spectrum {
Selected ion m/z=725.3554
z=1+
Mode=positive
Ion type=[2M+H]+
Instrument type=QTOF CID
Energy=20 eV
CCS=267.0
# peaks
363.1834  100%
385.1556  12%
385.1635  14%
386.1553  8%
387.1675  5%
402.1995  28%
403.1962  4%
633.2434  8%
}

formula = C21H22N4O2
fragments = 363.1834 C21H23N4O2+
